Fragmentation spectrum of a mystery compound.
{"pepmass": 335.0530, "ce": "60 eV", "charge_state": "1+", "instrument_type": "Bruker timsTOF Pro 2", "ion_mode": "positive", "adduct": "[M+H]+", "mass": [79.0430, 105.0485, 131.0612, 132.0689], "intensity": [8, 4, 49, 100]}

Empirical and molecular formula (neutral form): C15H14N2O3S2
Identify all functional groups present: benzene ring; pyridine; imidazole
SMILES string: c1cccc2nc(CS(=O)c3ccc(S(C)(=O)=O)cc3)cn12
